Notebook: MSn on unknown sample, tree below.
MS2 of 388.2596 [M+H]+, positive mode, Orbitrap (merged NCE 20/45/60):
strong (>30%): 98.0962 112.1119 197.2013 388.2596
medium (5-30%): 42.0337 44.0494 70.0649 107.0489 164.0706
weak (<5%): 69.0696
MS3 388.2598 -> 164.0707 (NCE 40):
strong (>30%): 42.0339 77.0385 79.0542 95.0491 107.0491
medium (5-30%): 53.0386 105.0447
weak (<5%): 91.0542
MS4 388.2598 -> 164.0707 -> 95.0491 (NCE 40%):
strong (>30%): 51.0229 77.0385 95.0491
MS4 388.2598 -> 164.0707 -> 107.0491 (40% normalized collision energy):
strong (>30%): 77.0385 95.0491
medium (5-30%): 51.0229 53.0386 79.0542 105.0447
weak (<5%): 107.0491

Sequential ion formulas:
C22H34N3O3+ -(C13H24N2O)-> C9H10NO2+ -(C3H3NO)-> C6H7O+
C22H34N3O3+ -(C13H24N2O)-> C9H10NO2+ -(C2H3NO)-> C7H7O+
{"formula": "C22H33N3O3", "smiles": "CC1CCN(CC2CCCN(C(=O)CNC(=O)COc3ccccc3)C2)CC1"}
